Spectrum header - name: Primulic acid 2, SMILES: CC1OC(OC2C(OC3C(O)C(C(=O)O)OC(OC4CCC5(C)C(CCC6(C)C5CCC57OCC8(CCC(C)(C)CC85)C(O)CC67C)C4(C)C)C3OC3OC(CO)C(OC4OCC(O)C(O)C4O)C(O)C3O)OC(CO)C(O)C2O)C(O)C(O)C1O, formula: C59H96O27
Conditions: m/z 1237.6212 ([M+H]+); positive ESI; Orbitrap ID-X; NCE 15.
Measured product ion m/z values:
> 30 %:
441.3741 [C30H49O2+], 339.0926, 323.0971 [C12H19O10+], 321.0819 [C12H17O10+], 309.1184 [C12H21O9+], 305.0872 [C12H17O9+], 279.1080 [C11H19O8+], 163.0603 [C6H11O5+]
5–30 %:
423.3608 [C30H47O+], 295.1028 [C11H19O9+], 273.0974 [C12H17O7+], 145.0495 [C6H9O4+]
